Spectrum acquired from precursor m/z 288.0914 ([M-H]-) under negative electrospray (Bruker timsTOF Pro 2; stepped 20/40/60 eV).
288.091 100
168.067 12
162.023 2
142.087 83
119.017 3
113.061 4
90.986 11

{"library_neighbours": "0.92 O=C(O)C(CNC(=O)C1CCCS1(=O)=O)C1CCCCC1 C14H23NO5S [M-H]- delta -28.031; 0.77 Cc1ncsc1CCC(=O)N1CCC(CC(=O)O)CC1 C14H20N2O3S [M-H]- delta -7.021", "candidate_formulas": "C12H19NO5S (+1.0 ppm), C13H15N5OS (-3.6 ppm), C7H14F3N5O4 (-3.8 ppm), C8H19NO10 (-7.7 ppm), C10H18F3NO3S (+9.4 ppm); 38 CHNOPSFCl formulas within 10 ppm", "formula": "C12H19NO5S", "smiles": "O=C(O)C(CNC(=O)C1CCCS1(=O)=O)CC1CC1"}
